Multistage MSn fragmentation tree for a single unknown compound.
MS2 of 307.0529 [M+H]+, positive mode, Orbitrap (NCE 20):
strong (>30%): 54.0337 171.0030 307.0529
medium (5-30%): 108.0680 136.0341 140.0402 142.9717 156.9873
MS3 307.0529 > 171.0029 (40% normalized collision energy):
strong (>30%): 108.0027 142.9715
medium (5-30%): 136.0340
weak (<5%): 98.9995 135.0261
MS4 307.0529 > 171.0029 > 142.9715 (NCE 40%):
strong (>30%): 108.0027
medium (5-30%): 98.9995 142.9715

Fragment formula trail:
C12H12ClN6S+ -(C4H4N6)-> C8H8ClS+ -(C2H4)-> C6H4ClS+
{"formula": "C12H11ClN6S", "smiles": "Clc1ccc(SCCNc2ccc3nnnn3n2)cc1"}
